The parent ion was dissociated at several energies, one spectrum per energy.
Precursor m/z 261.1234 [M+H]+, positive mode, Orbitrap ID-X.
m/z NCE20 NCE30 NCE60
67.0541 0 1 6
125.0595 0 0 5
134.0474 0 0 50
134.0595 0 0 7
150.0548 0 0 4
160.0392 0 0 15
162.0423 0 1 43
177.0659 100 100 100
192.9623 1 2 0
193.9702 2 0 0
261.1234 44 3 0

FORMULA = C14H16N2O3
SMILES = COc1ccc2c(=O)n(CC3(O)CCC3)cnc2c1
